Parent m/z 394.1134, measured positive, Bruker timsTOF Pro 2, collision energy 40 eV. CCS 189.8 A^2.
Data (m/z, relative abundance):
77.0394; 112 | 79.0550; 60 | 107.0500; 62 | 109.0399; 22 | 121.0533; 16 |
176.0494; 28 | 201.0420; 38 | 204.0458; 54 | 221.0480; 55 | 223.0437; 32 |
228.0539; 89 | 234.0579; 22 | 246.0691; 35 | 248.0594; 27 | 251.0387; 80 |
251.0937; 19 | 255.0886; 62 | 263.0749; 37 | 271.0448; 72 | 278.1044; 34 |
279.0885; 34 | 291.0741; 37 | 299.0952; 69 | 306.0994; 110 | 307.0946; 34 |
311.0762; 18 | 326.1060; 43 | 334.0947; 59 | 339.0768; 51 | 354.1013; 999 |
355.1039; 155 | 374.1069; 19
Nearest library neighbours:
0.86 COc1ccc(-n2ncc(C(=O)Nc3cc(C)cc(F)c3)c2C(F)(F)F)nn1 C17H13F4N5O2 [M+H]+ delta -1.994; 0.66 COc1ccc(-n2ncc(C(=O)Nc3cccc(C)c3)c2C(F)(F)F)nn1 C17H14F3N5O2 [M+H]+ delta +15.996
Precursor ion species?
[M+H]+
Best-fit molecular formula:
C17H14F3N5O3
What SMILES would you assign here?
COc1ccc(-n2ncc(C(=O)Nc3ccc(O)c(C)c3)c2C(F)(F)F)nn1
